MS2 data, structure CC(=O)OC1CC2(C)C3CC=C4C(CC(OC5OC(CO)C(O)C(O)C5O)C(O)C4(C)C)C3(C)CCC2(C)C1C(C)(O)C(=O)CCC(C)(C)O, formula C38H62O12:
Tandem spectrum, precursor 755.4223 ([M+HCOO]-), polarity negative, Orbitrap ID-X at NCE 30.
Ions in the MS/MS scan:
strong (>30%): 59.0135 [C2H3O2-] 71.0135 [C3H3O2-] 101.0240 [C4H5O3-] 161.0451 [C6H9O5-]
medium (5-30%): 73.0291 [C3H5O2-] 113.0241 [C5H5O3-] 159.0303
